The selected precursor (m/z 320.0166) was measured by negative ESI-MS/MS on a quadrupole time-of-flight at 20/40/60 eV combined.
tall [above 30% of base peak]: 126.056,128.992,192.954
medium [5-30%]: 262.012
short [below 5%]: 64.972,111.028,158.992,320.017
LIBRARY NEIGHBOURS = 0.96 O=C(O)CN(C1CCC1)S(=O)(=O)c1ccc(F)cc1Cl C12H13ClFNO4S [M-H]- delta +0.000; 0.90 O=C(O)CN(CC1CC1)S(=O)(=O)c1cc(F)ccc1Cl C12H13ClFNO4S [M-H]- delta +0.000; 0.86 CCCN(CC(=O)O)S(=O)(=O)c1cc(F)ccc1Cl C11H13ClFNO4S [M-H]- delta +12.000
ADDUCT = [M-H]-
FORMULA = C12H13ClFNO4S
FRAGMENTS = 262.012 C10H10ClFNO2S-; 192.954 C6H3ClFO2S-; 128.992 C6H3ClF-; 126.056 C6H8NO2-
SMILES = O=C(O)CN(CC1CC1)S(=O)(=O)c1ccc(F)cc1Cl
